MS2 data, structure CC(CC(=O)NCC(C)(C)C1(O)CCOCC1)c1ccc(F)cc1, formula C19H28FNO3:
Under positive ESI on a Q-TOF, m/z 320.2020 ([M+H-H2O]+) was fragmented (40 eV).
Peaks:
123.062 100 C8H8F+
105.070 37 C8H9+
103.056 18
156.138 7
128.065 6
111.026 5
